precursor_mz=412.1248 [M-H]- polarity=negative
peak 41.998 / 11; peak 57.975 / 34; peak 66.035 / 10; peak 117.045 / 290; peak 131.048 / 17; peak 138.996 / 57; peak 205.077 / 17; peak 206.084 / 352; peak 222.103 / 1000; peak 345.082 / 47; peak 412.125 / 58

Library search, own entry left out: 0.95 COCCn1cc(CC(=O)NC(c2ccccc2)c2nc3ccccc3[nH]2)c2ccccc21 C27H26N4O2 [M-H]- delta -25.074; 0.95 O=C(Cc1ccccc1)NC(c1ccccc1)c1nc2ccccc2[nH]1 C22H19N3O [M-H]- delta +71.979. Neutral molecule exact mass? 413.1310. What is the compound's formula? C23H19N5OS. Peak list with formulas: 345.082 C19H13N4OS-, 222.103 C14H12N3-, 117.045 C7H5N2-. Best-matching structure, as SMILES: O=C(Cc1csc(-n2cccc2)n1)NC(c1ccccc1)c1nc2ccccc2[nH]1. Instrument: Orbitrap ID-X. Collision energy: stepped or merged NCE 20/30/60.
